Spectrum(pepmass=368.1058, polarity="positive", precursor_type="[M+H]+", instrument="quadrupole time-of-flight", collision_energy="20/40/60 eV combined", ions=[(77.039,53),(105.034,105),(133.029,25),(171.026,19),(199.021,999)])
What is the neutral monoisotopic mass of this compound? 367.0980. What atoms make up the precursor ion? C16H16F2N3O5+. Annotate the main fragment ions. 199.021 C9H5F2O3+, 105.034 C7H5O+, 77.039 C6H5+. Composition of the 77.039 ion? C6H5+. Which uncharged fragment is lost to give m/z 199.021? C7H11N3O2. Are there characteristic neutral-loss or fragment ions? 105.034 = benzoyl; 77.039 = phenyl. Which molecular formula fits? C16H15F2N3O5. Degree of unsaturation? 10. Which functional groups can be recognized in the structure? amide, benzene ring, morpholine. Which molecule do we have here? 4-(2,2-difluoro-4-methyl-1,3-dioxaindane-5-carbonyl)-3-(3-methyl-1,2,4-oxadiazol-5-yl)morpholine. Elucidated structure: Cc1noc(C2COCCN2C(=O)c2ccc3c(c2C)OC(F)(F)O3)n1.
